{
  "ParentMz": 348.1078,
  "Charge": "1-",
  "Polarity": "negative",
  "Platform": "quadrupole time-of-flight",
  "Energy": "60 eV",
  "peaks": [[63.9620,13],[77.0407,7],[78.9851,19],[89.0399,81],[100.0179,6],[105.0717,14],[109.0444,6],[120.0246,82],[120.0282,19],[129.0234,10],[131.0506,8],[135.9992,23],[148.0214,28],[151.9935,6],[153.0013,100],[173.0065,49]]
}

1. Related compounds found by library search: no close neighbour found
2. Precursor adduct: [M-H]-
3. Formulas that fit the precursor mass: C10H22ClF2N5O2S (0.0 ppm), C9H22F2N5O3PS (+0.5 ppm), C18H20FNO3S (+0.8 ppm), C12H25ClFNO5S (+7.1 ppm); 79 CHNOPSFCl formulas within 10 ppm
4. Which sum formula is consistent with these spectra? C18H20FNO3S
5. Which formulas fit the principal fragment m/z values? 153.0013 C7H5O2S-; 151.9935 C7H4O2S-; 135.9992 C7H4OS-; 131.0506 C9H7O-; 89.0399 C7H5-; 78.9851 CH3O2S-; 63.9620 O2S-
6. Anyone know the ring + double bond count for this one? 9
7. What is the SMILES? Cc1cccc(CC(=O)NC(C)c2ccc(S(C)(=O)=O)c(F)c2)c1
